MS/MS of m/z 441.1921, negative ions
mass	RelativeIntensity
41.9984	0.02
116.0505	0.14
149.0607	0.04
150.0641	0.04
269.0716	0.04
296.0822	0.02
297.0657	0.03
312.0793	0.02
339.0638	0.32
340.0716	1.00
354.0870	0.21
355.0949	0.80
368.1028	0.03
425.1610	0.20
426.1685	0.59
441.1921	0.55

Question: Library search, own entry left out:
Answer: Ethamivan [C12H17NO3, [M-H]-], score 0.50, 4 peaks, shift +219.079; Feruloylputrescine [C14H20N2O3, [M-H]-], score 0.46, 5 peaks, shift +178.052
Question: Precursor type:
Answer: [M-H]-
Question: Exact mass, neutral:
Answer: 442.2005
Question: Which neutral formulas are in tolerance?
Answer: C16H32FN4O7P (+0.3 ppm), C26H26N4O3 (-2.5 ppm), C20H40Cl2N2S2 (-3.7 ppm); 80 CHNOPSFCl formulas within 5 ppm
Question: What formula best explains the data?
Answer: C26H26N4O3
Question: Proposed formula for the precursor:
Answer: C26H25N4O3-
Question: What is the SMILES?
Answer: COc1ccc2c(c1)c(C1=C(c3c[nH]c4ccccc34)C(=O)NC1=O)cn2CCCN(C)C
Question: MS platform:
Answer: Orbitrap ID-X
Question: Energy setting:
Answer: 45% (normalized)
